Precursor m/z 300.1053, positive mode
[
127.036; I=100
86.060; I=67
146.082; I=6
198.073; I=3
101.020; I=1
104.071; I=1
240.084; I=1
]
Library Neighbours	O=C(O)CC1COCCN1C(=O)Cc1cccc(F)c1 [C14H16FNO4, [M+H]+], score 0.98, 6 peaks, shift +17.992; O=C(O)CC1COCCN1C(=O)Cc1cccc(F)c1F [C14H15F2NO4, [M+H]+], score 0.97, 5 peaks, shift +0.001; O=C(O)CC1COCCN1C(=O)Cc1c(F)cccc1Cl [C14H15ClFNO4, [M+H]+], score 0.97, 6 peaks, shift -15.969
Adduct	[M+H]+
Neutral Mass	299.0969
Candidate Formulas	C14H15F2NO4 (+3.7 ppm), C12H17F4NOS (+4.4 ppm), C11H19F2NO4S (-7.6 ppm); 38 CHNOPSFCl formulas within 10 ppm
Formula	C14H15F2NO4
Groups	carboxylic acid, amide, benzene ring, morpholine, aryl fluoride
Smiles	OC(=O)CC1COCCN1C(=O)Cc1c(F)cccc1F
Instrument	Bruker timsTOF Pro 2
Collision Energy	40 eV
